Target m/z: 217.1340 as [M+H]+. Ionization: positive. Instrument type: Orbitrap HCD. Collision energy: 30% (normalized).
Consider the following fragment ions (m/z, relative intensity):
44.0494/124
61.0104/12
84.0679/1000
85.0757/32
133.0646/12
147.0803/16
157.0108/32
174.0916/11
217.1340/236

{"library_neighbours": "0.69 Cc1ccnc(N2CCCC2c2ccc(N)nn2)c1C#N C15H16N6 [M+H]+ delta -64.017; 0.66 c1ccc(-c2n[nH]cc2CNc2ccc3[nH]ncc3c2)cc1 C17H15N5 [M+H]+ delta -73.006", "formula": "C13H16N2O", "fragments": "85.0757 C4H9N2+, 84.0679 C4H8N2+, 44.0494 C2H6N+", "class": "Benzenoids / Phenol ethers", "groups": "benzene ring", "smiles": "c1ccc(C2CC2)c(OCC2=NCCN2)c1", "name": "cirazoline"}
